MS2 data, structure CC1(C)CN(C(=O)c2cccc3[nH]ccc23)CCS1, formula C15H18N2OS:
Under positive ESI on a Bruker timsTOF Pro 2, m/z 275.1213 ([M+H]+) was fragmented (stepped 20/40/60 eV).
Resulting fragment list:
<peaks>
89.0384, 16%
116.0498, 71%
144.0449, 100%
275.1221, 3%
</peaks>
Ion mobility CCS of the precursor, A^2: 161.0
